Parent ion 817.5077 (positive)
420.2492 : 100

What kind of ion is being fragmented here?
[2M+Na]+
Based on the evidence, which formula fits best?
C21H31N7O
Instrument:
Bruker timsTOF Pro 2
Energy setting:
40 eV
Collision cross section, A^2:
283.6
